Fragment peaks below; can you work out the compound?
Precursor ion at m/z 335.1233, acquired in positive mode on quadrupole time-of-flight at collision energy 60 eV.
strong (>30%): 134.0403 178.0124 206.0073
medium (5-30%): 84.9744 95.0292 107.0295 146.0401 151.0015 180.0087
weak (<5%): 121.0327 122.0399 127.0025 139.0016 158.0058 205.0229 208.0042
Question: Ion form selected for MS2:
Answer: [M+H]+
Question: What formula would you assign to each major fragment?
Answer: 206.0073 C10H5FNOS+; 178.0124 C9H5FNS+; 95.0292 C6H4F+
Question: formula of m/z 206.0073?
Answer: C10H5FNOS+
Question: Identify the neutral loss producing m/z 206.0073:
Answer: C7H15NO
Question: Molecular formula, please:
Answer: C17H19FN2O2S
Question: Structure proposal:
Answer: CCN(CC1CCOC1)C(=O)c1csc(-c2ccc(F)cc2)n1
